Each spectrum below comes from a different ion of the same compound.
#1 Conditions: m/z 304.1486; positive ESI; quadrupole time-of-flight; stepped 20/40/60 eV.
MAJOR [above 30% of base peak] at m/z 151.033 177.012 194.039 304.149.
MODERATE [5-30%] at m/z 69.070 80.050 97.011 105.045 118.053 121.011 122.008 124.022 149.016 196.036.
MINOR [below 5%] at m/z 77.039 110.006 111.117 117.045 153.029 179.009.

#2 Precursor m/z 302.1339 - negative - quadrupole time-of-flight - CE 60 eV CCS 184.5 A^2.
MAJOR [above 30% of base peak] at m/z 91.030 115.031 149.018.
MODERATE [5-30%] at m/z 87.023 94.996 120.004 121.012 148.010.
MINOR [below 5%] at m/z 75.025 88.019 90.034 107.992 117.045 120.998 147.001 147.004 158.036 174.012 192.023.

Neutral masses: 303.1413 from 304.1486 as [M+H]+, 303.1412 from 302.1339 as [M-H]-.
{"formula": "C16H21N3OS", "fragments": "from the [M-H]- precursor, 192.023 C8H6N3OS-, 149.018 C7H5N2S-, 148.010 C7H4N2S-, 147.001 C7H3N2S-, 94.996 C5H3S-", "smiles": "CC1CCC(NC(=O)c2ccc(-c3cc[nH]n3)s2)C(C)C1"}
